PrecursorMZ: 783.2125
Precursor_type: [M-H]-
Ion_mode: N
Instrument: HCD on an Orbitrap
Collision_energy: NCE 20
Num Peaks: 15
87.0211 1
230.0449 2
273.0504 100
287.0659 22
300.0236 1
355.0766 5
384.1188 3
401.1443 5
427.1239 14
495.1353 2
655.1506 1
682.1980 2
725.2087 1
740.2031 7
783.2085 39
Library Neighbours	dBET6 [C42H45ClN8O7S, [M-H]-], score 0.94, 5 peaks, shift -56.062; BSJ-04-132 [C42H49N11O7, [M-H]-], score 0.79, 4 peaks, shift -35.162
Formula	C38H37ClN8O7S
Smiles	Cc1sc2c(c1C)C(c1ccc(Cl)cc1)=NC(CC(=O)NCCCCNC(=O)COc1cccc3c1C(=O)N(C1CCC(=O)NC1=O)C3=O)c1nnc(C)n1-2
Name	dBET1
